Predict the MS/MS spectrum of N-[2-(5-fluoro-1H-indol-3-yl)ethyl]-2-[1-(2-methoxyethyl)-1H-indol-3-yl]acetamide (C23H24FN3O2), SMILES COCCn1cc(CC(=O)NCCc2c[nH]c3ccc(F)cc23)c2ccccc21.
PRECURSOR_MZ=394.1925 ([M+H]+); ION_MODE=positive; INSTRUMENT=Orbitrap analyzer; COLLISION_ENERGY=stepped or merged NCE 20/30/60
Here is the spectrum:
394.193 135 C23H25FN3O2+
188.107 999 C12H14NO+
179.098 149 C10H12FN2+
162.071 505 C10H9FN+
156.081 34 C11H10N+
130.065 158 C9H8N+
115.054 33 C9H7+
59.049 185 C3H7O+
